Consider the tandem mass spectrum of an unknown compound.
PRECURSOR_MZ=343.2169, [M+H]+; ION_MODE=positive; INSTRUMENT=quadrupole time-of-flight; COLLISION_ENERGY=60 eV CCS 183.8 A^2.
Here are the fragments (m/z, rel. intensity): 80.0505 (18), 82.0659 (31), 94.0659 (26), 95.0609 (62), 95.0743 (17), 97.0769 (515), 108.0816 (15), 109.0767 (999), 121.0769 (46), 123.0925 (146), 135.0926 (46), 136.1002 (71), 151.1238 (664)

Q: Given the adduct [M+H]+, what is the neutral mass? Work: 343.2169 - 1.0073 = 342.2096 Da.
Taking C16H30N4O2S from the 29 candidates at 10 ppm (+2.0 ppm error, RDBE 4).
Can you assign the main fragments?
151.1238 C9H15N2+, loss of C7H16N2O2S
136.1002 C8H12N2+, loss of C8H19N2O2S
123.0925 C7H11N2+, loss of C9H20N2O2S
109.0767 C6H9N2+, loss of C10H22N2O2S
97.0769 C5H9N2+, loss of C11H22N2O2S
Output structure CN(C1CCN(Cc2cn(C)nc2C(C)(C)C)CC1)S(C)(=O)=O, formula C16H30N4O2S.
Isomers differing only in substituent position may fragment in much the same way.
